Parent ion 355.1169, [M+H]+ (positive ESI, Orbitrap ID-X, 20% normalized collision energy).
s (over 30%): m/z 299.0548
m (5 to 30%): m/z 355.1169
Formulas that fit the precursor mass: C13H21ClF2N4OS (+1.0 ppm), C20H18O6 (-2.0 ppm), C11H23ClF3N2O3P (+2.6 ppm), C14H23ClO8 (+4.2 ppm), C13H24ClN2O5P (-4.3 ppm); 51 CHNOPSFCl formulas within 5 ppm
What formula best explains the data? C20H18O6
MS2 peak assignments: 299.0548 C16H11O6+
Is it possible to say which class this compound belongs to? Isoflavonoids
Structural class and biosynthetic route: Shikimates and Phenylpropanoids; Isoflavonoids
SMILES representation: CC(C)=CCc1c(O)ccc(-c2coc3cc(O)cc(O)c3c2=O)c1O
What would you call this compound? Licoisoflavone A
